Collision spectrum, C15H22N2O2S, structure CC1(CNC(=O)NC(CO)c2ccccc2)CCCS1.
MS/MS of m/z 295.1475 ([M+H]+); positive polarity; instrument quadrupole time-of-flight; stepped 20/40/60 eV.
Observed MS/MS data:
MZ | RelativeIntensity
77.039 | 56
79.055 | 62
81.070 | 170
103.055 | 158
115.059 | 999
117.055 | 57
121.066 | 127
138.092 | 84
